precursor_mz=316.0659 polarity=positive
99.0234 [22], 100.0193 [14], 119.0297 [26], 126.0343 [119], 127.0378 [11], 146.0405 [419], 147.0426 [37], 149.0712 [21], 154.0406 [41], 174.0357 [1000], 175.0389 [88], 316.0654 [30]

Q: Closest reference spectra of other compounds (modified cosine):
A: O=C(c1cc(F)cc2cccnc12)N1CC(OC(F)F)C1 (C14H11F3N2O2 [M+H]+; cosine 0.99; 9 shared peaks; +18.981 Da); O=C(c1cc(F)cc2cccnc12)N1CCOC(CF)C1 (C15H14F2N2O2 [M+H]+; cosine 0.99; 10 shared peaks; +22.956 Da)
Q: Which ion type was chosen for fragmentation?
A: [M+H]+
Q: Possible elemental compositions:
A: C8H18ClN5O2S2 (-1.3 ppm), C9H10F5N5S (+2.9 ppm), C16H11ClFN3O (+3.7 ppm), C13H9N5O5 (-5.5 ppm), C8H17N3O6S2 (+8.7 ppm); 60 CHNOPSFCl formulas within 10 ppm
Q: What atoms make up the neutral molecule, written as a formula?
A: C16H11ClFN3O
Q: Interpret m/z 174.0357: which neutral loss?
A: C6H7ClN2
Q: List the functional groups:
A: amide, benzene ring, pyridine, aryl fluoride, aryl chloride
Q: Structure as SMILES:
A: c1c(F)cc2cccnc2c1C(=O)N(C)c1ccc(Cl)cn1
Q: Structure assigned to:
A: N-(5-chloropyridin-2-yl)-6-fluoro-N-methylquinoline-8-carboxamide
Q: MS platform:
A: Bruker timsTOF Pro 2
Q: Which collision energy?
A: stepped 20/40/60 eV
